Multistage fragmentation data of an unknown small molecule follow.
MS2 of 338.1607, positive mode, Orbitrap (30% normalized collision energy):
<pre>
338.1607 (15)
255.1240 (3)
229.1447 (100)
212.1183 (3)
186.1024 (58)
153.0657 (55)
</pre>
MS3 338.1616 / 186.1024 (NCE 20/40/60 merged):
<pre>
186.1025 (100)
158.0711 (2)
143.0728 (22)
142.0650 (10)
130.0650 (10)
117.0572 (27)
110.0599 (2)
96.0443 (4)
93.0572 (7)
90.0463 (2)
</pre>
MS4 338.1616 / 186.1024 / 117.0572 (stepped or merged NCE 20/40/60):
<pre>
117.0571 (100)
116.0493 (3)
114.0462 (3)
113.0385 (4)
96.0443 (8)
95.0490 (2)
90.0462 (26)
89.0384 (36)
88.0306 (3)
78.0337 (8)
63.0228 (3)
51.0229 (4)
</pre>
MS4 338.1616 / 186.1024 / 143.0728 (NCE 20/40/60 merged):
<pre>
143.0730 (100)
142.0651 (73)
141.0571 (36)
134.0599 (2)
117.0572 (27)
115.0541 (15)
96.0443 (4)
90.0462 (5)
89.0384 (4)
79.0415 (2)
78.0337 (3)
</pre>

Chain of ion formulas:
C18H20N5O2+, minus C7H8N2O2 gives C11H12N3+, minus C3H5N2 gives C8H7N+
C18H20N5O2+, minus C7H8N2O2 gives C11H12N3+, minus CH3N2 gives C10H9N+
Adduct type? [M+H]+
Identify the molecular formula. C18H19N5O2
Q: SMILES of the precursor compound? o1ncc(C(=O)NCCn2nc(-c3ccccn3)cc2C2CC2)c1C
